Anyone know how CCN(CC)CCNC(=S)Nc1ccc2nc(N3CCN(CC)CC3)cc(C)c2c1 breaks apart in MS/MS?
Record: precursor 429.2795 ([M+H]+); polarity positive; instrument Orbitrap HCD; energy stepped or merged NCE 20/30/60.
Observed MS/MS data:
above 30% of base peak: 356.1904 [C19H26N5S+]. 5-30%: 171.0918 [C11H11N2+] 198.1027 [C12H12N3+] 225.1139 242.0750 [C13H12N3S+] 269.1767 [C16H21N4+] 285.1178 [C15H17N4S+] 429.2794 [C23H37N6S+].
